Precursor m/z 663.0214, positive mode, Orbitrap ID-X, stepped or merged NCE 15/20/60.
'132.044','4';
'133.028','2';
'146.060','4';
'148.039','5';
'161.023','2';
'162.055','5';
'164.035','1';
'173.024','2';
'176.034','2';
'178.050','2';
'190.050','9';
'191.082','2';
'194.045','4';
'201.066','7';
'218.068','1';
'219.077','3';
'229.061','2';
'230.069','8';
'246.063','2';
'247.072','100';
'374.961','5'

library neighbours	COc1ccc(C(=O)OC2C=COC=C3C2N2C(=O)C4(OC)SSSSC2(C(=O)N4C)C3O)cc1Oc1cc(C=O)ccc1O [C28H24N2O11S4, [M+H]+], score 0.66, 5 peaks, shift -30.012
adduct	[M+H]+
neutral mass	662.0157
formula	C27H22N2O10S4
class	Benzenoids > Benzene and substituted derivatives > Diphenylethers
groups	ester, lactam, aldehyde, phenol, alcohol, methoxy, benzene ring
smiles	COc1ccc(C(=O)OC2C=COC=C3C2N2C(=O)C4SSSSC2(C(=O)N4C)C3O)cc1Oc1cc(C=O)ccc1O
name	Secoemestrin C
reported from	Aspergillus foveolatus
